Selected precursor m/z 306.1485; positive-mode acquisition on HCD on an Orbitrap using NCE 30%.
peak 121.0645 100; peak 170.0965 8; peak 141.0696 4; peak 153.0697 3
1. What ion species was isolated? [M+H]+
2. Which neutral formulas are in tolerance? C20H19NO2 (-1.2 ppm), C11H21FN5O2P (-1.5 ppm), C15H20ClN5 (+1.6 ppm), C15H22F3NS (-4.2 ppm), C17H20FNO3 (-4.9 ppm); 15 CHNOPSFCl formulas within 5 ppm
3. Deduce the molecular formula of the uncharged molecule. C20H19NO2
4. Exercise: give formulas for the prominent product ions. 170.0965 C12H12N+, 153.0697 C12H9+, 141.0696 C11H9+, 121.0645 C8H9O+
5. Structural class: Benzenoids > Naphthalenes
6. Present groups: amide; methoxy; benzene ring
7. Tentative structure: c1cccc2cccc(CC(=O)NCc3ccc(OC)cc3)c12
